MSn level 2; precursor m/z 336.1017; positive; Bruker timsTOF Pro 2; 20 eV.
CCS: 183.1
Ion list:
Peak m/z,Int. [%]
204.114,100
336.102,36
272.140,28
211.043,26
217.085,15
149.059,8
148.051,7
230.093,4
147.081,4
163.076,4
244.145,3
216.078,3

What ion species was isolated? [M+H]+. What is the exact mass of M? 335.0940. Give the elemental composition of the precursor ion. C15H18N3O4S+. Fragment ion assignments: 211.043 C10H11O3S+, 147.081 C10H11O+. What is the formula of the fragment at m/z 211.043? C10H11O3S+. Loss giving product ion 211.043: C5H7N3O. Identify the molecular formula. C15H17N3O4S. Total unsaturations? 9. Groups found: aniline nitrogen; sulfonamide; benzene ring. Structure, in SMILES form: CC1(C)Cc2cc(S(=O)(=O)Nc3noc(C4CC4)n3)ccc2O1.
